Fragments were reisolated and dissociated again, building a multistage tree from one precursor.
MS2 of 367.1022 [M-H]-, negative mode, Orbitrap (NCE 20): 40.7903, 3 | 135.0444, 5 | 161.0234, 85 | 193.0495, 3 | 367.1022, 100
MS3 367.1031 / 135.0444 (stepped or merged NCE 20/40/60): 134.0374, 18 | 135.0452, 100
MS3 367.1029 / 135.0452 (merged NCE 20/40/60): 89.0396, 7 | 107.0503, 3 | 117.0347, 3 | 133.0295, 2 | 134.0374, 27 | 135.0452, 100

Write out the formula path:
C17H19O9-, minus C9H12O7 gives C8H7O2-
C17H19O9-, minus C9H12O7 gives C8H7O2-
What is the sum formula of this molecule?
C17H20O9
Origin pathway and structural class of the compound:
Shikimates and Phenylpropanoids / Phenylpropanoids (C6-C3)
Annotated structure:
COC(=O)C1(O)CC(O)C(O)C(OC(=O)C=Cc2ccc(O)c(O)c2)C1
Organism(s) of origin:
Sinoadina racemosa, Chimarrhis turbinata, among others
